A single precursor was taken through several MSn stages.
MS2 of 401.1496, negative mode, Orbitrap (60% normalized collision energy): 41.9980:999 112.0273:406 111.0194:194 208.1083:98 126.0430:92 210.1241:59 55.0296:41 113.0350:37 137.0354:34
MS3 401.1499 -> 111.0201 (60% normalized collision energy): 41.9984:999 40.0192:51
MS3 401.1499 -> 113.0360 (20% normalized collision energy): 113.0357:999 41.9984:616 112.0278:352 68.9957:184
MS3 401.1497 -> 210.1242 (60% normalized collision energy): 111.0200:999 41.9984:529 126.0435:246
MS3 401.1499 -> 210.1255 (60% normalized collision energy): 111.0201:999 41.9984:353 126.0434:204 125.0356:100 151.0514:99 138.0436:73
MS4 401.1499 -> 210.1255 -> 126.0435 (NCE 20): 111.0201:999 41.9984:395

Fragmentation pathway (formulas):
C19H22ClN6O2- -(C15H19ClN4)-> C4H3N2O2-
C19H22ClN6O2- -(C15H17ClN4)-> C4H5N2O2-
C19H22ClN6O2- -(C9H6ClN3)-> C10H16N3O2- -(C5H10N)-> C5H6N2O2-
Q: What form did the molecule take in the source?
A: [M-H]-
Q: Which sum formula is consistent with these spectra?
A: C19H23ClN6O2
Q: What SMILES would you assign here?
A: Cn1c(CN2CCC(C3(C)NC(=O)NC3=O)CC2)nnc1-c1ccc(Cl)cc1
